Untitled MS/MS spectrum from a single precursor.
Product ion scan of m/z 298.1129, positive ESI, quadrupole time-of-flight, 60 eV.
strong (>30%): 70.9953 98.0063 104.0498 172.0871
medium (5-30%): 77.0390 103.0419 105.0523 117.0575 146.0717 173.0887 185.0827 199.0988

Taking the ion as [M+H]+, the neutral mass is 298.1129 - 1.0073 = 297.1056 Da.
31 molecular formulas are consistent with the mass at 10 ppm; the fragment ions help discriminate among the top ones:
C12H16FN5OS -1.1 ppm, 95%
C15H15N5S +2.7 ppm, 95%
C14H20ClN3S -3.4 ppm, 87%
C12H19N5S2 -8.6 ppm, 87%
Fragment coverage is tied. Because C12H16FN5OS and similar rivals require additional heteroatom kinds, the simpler C15H15N5S is chosen (+2.7 ppm; RDBE 11).
Breaking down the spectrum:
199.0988 C11H11N4+, loss of C4H5NS
185.0827 C10H9N4+, loss of C5H7NS
172.0871 C10H10N3+, loss of C5H6N2S
98.0063 C4H4NS+, loss of C11H12N4
77.0390 C6H5+, loss of C9H11N5S; phenyl
Solution: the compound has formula C15H15N5S and SMILES c1ccc(-c2nnc3n2CCN(Cc2cscn2)C3)cc1.
